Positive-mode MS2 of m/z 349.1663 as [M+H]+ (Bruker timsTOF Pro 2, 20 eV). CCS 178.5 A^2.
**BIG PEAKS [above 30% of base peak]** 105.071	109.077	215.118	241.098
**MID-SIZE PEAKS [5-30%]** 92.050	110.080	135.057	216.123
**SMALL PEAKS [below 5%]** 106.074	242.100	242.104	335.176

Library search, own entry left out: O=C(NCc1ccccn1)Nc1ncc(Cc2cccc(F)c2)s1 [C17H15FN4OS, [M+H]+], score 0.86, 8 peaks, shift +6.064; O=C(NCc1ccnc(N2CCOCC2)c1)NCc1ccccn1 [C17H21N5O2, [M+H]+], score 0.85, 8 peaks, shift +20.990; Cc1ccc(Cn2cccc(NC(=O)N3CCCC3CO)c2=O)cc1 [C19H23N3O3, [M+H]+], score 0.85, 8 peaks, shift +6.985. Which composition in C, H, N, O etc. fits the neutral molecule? C20H20N4O2. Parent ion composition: C20H21N4O2+. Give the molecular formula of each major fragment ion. 241.098 C14H13N2O2+, 215.118 C13H15N2O+, 135.057 C7H7N2O+, 109.077 C6H9N2+, 105.071 C8H9+, 92.050 C6H6N+. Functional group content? urea, benzene ring, pyridine. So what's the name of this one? 3-{1-[(4-methylphenyl)methyl]-2-oxo-1,2-dihydropyridin-3-yl}-1-[(pyridin-2-yl)methyl]urea. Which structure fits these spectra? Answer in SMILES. Cc1ccc(Cn2cccc(NC(=O)NCc3ccccn3)c2=O)cc1.
